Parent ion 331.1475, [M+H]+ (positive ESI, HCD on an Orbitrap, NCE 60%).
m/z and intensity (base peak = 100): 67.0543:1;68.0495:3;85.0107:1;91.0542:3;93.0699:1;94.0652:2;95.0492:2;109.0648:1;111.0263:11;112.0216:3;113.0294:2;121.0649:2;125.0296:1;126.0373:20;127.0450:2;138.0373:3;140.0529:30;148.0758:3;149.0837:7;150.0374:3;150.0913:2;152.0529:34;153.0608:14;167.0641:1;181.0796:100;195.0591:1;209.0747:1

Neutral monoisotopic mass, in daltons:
330.1402
Candidate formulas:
C18H22N2O2S (+0.1 ppm), C15H20F2N2O4 (+3.4 ppm), C12H25Cl2FN4O (+3.9 ppm); 30 CHNOPSFCl formulas within 5 ppm
Assigned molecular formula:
C18H22N2O2S
Identify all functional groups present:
amide, benzene ring, thiazole
Give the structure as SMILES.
c1(OCC(=O)N(C)C2CCCc3nc(C)sc32)cccc(C)c1
